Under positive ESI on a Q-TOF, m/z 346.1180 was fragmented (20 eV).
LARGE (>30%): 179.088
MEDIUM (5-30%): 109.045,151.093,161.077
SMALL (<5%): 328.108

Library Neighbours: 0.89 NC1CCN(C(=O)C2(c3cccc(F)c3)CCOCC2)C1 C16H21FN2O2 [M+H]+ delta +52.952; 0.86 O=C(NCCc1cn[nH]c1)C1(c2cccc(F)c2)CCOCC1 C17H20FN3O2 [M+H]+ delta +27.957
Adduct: [M+H]+
Candidate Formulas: C12H25ClNO6P (-0.2 ppm), C15H16ClN7O (+0.7 ppm), C15H15F4N3O2 (+2.0 ppm), C14H17F2N3O5 (-8.4 ppm); 79 CHNOPSFCl formulas within 10 ppm
Formula: C15H15F4N3O2
Diagnostic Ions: 109.045 = fluorobenzyl
Groups: amide, benzene ring, trifluoromethyl, aryl fluoride
Smiles: n1oc(CNC(=O)CC(C)Cc2cccc(F)c2)nc1C(F)(F)F
